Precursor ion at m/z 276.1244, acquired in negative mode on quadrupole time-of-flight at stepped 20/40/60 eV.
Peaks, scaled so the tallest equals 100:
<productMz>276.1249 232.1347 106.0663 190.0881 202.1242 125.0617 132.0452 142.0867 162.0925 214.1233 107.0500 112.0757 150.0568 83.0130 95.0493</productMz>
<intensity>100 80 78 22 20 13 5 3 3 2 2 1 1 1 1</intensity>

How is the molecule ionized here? [M-H]-
Monoisotopic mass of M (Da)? 277.1314
Which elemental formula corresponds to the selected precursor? C15H18NO4-
MS2 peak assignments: 232.1347 C14H18NO2-; 190.0881 C11H12NO2-; 106.0663 C7H8N-
Assign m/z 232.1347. C14H18NO2-
Losses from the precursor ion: CO2 (carbon dioxide) to 232.1347
Which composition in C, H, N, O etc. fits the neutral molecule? C15H19NO4
RDBE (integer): 7
What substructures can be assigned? carboxylic acid; amide; benzene ring
Canonical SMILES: Cc1ccc(C(=O)O)cc1NC(=O)CCC1CCCO1
